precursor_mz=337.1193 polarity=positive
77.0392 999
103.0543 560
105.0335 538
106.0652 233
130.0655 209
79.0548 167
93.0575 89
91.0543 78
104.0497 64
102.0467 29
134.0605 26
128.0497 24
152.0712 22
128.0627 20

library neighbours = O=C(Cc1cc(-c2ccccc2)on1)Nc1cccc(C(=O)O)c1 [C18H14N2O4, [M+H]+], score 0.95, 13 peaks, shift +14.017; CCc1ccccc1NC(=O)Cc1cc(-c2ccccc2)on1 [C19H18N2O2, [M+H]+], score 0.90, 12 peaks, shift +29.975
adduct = [M+H]+
formula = C19H16N2O4
fragments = 105.0335 C7H5O+; 103.0543 C8H7+; 77.0392 C6H5+
diagnostic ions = 105.0335 = benzoyl; 77.0392 = phenyl
smiles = Cc1c(NC(=O)Cc2cc(-c3ccccc3)on2)cccc1C(=O)O
instrument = Bruker timsTOF Pro 2
collision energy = 60 eV
ccs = 185.3
